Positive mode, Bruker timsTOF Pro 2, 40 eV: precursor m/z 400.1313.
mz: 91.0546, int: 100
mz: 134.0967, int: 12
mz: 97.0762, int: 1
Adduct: [M+H]+
Candidate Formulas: C18H20F3N3O2S (+3.0 ppm), C20H18F5NO2 (-4.4 ppm), C16H24ClF2NO6 (-5.0 ppm), C14H24Cl2F5N3 (-6.8 ppm), C18H24ClFN3O2P (-9.6 ppm); 153 CHNOPSFCl formulas within 10 ppm
Formula: C18H20F3N3O2S
Diagnostic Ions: 91.0546 = benzyl/tropylium
Smiles: CC1CN(Cc2ccccc2)CCN1S(=O)(=O)c1ccc(C(F)(F)F)nc1
